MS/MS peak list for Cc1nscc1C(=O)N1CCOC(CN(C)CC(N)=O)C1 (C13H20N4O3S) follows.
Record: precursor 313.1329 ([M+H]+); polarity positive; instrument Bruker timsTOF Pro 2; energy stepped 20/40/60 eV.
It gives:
dominant: 313.1333 [C13H21N4O3S+] 126.0013 [C5H4NOS+] 268.1120 [C12H18N3O2S+]
intermediate: 225.0696 [C10H13N2O2S+] 127.0867 [C6H11N2O+] 84.9739
minor: 84.0805 [C5H10N+] 170.0280 [C7H8NO2S+] 70.0653 [C4H8N+] 127.9972 82.0657 [C5H8N+] 98.0059 [C4H4NS+] 270.1130 270.1039
